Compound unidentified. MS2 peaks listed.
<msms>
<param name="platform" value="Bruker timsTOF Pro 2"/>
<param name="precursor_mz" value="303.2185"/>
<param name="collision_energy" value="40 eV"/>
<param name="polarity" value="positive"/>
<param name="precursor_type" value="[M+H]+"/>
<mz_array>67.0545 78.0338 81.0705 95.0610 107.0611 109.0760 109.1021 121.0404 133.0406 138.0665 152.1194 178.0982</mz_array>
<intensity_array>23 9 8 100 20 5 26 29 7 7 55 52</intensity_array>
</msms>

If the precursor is [M+H]+, then M = 303.2185 - 1.0073 = 302.2112 Da.
Note: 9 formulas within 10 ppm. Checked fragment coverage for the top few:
C17H26N4O +1.9 ppm, 99%
C14H27FN4O2 -1.9 ppm, 62%
C15H31N2O2P -3.6 ppm, 46%
C10H23FN10 +7.0 ppm, 72%
C14H30N4OS -9.3 ppm, 62%
C10H23FN10 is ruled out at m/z 121.0404, a fragment that C17H26N4O explains as C6H5N2O+.
In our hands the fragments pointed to C17H26N4O: +1.9 ppm, RDBE 7.
Peak-by-peak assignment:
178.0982 C9H12N3O+, loss of C8H15N
152.1194 C8H14N3+, loss of C9H13NO
121.0404 C6H5N2O+, loss of C11H22N2
109.1021 C8H13+, loss of C9H14N4O
107.0611 C6H7N2+, loss of C11H20N2O
95.0610 C5H7N2+, loss of C12H20N2O
67.0545 C5H7+, loss of C12H20N4O
Solution: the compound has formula C17H26N4O and SMILES CN(C)Cc1ccnc(NC(=O)NC2CCCC3(CC3)C2)c1.
